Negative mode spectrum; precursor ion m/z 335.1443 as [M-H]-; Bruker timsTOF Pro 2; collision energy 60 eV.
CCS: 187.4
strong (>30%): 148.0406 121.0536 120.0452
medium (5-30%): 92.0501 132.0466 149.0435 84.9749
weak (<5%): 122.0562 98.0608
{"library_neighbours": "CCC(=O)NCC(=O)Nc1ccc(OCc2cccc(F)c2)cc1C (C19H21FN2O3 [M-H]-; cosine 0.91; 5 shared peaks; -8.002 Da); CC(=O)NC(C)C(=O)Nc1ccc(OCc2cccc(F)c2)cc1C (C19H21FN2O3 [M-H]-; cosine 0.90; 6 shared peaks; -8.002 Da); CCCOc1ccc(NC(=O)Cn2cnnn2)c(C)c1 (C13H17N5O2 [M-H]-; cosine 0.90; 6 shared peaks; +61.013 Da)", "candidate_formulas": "C17H24N2O3S (+2.4 ppm), C9H20F4N6O3 (-5.1 ppm), C9H21ClN10O2 (-6.5 ppm), C17H21FN2O4 (+9.0 ppm); 50 CHNOPSFCl formulas within 10 ppm", "formula": "C17H24N2O3S", "fragments": "148.0406 C8H6NO2-, 132.0466 C8H6NO-, 121.0536 C7H7NO-, 120.0452 C7H6NO-, 92.0501 C6H6N-", "rdbe": "7", "smiles": "CCC(=O)N1CSCC1C(=O)Nc1ccc(OC(C)C)cc1C"}
